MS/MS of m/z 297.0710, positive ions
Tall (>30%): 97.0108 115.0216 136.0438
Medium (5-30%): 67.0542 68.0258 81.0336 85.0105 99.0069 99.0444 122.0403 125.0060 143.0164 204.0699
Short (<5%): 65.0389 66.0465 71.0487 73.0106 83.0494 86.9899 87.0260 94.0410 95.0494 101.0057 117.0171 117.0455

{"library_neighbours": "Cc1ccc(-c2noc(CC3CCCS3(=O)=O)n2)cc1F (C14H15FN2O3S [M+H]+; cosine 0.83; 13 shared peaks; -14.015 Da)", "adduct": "[M+H]+", "candidate_formulas": "C8H16F3O6P (+0.2 ppm), C13H13FN2O3S (+2.1 ppm), C7H15F3N2O5S (-5.6 ppm), C13H10F2N2O4 (+9.7 ppm); 58 CHNOPSFCl formulas within 10 ppm", "formula": "C13H13FN2O3S", "smiles": "O=S1(=O)CCCC1Cc1nc(-c2ccccc2F)no1", "name": "2-{[3-(2-fluorophenyl)-1,2,4-oxadiazol-5-yl]methyl}-1lambda6-thiolane-1,1-dione", "instrument": "Bruker timsTOF Pro 2", "collision_energy": "40 eV", "ccs": "158.4"}
